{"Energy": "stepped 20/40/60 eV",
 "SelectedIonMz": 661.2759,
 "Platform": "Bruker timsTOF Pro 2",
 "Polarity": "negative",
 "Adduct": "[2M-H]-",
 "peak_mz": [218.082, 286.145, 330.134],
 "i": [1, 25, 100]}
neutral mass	331.1420
formula	C18H21NO5
fragments	330.134 C18H20NO5-, 286.145 C17H20NO3-
smiles	O=C(O)C1CCCN(C(=O)C2CC2c2ccc3c(c2)OCCO3)C1
